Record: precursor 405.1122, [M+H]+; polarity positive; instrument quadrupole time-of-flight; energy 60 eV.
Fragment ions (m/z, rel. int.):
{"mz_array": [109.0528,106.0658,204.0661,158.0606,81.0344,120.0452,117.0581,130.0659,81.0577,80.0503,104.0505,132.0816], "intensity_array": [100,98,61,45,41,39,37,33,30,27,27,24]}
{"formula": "C19H20N2O6S", "smiles": "CCOc1cccc(NS(=O)(=O)c2ccc(N3CC(C(=O)O)CC3=O)cc2)c1"}
